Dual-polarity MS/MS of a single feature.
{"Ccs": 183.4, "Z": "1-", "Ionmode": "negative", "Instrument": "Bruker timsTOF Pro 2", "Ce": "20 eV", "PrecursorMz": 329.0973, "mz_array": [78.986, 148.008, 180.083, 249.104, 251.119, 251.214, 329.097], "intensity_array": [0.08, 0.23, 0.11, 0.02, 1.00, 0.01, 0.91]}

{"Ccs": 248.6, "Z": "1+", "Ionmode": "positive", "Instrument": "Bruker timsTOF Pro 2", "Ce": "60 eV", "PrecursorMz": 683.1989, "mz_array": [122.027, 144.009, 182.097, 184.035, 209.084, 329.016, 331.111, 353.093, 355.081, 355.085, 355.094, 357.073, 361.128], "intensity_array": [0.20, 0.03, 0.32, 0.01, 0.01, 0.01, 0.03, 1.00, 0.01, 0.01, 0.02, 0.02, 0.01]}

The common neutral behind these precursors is 330.1046 from 329.0973 as [M-H]-; 330.1048 from 683.1989 as [2M+Na]+.
Question: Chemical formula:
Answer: C17H18N2O3S
Question: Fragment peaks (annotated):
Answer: from the [2M+Na]+ precursor, 353.093 C17H18N2NaO3S+, 144.009 C3H7NNaO2S+, 122.027 C3H8NO2S+
Question: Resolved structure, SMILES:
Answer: CC(NS(C)(=O)=O)C(=O)Nc1ccc2c(c1)Cc1ccccc1-2
Question: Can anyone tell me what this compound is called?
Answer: N-(9H-fluoren-2-yl)-2-methanesulfonamidopropanamide
